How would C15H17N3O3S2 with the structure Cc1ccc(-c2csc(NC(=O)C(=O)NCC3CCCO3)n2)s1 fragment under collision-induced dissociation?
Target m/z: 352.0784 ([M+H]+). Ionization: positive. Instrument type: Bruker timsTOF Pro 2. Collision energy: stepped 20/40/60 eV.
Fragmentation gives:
352.0791,30
224.9962,10
223.0002,100
207.9765,4
197.0210,5
195.9896,5
190.0200,3
189.0125,2
154.9990,11
152.9835,3
139.9754,2
122.0186,5
121.0109,5
111.0266,14
102.0916,14
85.0651,3
Ion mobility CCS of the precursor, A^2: 187.6
